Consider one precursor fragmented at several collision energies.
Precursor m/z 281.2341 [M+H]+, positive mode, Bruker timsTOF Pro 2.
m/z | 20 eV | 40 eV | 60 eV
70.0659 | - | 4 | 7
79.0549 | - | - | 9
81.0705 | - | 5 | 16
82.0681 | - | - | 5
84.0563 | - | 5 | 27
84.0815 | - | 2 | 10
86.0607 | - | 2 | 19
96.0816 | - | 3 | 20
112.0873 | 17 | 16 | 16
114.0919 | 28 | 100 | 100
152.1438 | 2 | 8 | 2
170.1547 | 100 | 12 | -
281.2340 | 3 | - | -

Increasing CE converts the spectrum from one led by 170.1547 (C10H20NO+) to one led by 114.0919 (C6H12NO+).
1. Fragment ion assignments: 170.1547 C10H20NO+; 114.0919 C6H12NO+; 112.0873 C5H10N3+; 96.0816 C6H10N+; 84.0563 C3H6N3+; 81.0705 C6H9+
2. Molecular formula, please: C15H28N4O
3. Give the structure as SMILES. CCn1c(C)nnc1CN1CCCC1(CO)CC(C)C
